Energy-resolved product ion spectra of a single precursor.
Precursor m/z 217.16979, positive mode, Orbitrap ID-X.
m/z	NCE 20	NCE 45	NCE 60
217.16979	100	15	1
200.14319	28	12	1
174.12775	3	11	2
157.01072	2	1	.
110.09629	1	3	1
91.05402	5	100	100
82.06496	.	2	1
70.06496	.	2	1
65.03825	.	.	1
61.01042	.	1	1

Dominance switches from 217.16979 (C14H21N2+) to 91.05402 (C7H7+) across the collision energy range.
ADDUCT	[M+H]+
FRAGMENTS	200.14319 C14H18N+, 174.12775 C12H16N+, 91.05402 C7H7+
FORMULA	C14H20N2
NAME	8-benzyl-8-azabicyclo[3.2.1]octan-3-amine
SMILES	NC1CC2CCC(C1)N2Cc1ccccc1
